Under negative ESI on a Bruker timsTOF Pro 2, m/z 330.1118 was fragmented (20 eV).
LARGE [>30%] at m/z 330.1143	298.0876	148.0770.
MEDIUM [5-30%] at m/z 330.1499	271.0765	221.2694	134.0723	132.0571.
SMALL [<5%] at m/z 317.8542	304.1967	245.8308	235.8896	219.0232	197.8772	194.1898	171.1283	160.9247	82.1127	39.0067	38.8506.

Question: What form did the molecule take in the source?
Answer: [M-H]-
Question: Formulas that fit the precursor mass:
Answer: C19H16F3NO (+2.0 ppm), C12H23ClFNO6 (-2.2 ppm), C16H18ClN5O (-2.8 ppm), C11H20F3N3O3S (+4.0 ppm); 58 CHNOPSFCl formulas within 10 ppm
Question: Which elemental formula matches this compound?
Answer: C16H18ClN5O
Question: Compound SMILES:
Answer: COC1CC(c2nc(C)n[nH]2)N(Cc2ccc(Cl)cc2C#N)C1
